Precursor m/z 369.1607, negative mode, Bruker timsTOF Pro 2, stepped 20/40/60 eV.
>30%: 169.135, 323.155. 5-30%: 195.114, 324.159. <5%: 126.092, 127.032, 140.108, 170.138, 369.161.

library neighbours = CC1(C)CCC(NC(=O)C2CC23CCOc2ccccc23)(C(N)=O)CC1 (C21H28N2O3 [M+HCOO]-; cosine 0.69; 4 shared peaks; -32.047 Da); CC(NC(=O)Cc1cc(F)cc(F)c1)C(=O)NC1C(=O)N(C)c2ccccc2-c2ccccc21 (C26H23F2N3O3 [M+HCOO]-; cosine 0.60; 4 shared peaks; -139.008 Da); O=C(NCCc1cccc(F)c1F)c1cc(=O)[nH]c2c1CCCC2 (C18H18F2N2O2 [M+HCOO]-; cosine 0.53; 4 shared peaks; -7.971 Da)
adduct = [M+HCOO]-
candidate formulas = C15H21F5N2 (0.0 ppm), C15H24N4O2S (+1.5 ppm), C13H26FN2O4P (+3.3 ppm), C12H23ClF2N6 (-4.9 ppm), C17H22F2N2O2 (-7.5 ppm); 33 CHNOPSFCl formulas within 10 ppm
formula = C15H24N4O2S
precursor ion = C16H25N4O4S-
groups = amide; urea; thiazole
smiles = Cc1ncsc1CNC(=O)NCCNC(=O)CC1CCCC1
name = 2-cyclopentyl-N-[2-({[(4-methyl-1,3-thiazol-5-yl)methyl]carbamoyl}amino)ethyl]acetamide
